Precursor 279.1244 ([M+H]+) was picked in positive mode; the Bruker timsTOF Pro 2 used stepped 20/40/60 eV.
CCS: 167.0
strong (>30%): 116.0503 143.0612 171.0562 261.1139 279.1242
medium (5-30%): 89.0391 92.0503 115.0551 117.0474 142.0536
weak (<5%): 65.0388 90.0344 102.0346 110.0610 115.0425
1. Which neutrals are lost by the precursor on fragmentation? H2O (water) to 261.1139
2. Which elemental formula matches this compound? C16H14N4O
3. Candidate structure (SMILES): Cc1ccnc(NC(=O)c2ccc(-n3cccn3)cc2)c1
